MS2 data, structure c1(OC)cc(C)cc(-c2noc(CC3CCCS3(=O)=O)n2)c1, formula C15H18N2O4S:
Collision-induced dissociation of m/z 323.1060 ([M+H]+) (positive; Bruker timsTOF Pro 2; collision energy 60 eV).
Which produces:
65.039 7
66.047 12
81.034 14
85.011 7
91.054 12
97.011 100
115.022 7
121.065 9
